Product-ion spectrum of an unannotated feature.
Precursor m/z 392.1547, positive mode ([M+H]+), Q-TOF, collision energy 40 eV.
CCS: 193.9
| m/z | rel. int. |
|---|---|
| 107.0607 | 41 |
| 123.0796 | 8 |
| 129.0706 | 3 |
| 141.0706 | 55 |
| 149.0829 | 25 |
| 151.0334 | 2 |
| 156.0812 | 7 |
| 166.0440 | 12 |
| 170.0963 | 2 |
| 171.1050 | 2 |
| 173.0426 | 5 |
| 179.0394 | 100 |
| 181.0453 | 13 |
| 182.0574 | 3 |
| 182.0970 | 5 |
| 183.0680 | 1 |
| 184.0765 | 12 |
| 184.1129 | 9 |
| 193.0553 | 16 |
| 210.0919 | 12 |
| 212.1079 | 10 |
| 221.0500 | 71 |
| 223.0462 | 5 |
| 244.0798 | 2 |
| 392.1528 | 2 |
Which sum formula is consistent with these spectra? C21H21N5OS
Q: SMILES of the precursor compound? c1ccc(N(CC)C(=O)CSc2nnc3nc(C)cc(C)n23)c2ccccc12
